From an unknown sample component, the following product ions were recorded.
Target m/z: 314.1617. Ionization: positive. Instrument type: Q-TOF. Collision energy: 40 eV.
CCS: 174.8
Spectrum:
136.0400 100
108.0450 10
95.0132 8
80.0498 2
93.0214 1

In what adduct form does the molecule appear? [M+H]+
Write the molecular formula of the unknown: C16H19N5O2
Propose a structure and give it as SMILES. COc1ccc(C(=O)N2CCC(Nc3cccnn3)CC2)cn1
